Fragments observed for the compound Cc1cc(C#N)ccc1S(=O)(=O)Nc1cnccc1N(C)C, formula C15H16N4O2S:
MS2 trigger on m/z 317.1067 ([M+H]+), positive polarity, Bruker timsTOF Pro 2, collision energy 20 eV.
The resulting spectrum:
-----
(108.069, 100)
(122.072, 9)
(137.095, 32)
(317.107, 97)
-----
